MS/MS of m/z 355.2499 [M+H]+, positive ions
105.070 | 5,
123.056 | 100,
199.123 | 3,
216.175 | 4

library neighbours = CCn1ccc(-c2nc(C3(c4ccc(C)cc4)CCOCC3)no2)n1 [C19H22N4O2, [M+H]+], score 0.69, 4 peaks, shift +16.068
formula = C21H30N4O
fragments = 216.175 C15H22N+, 123.056 C6H7N2O+, 105.070 C8H9+
smiles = Cc1nn(C)cc1C(=O)NCc1ccccc1CN1CC(C)CC(C)C1
instrument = Bruker timsTOF Pro 2
collision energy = 40 eV
ccs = 189.4
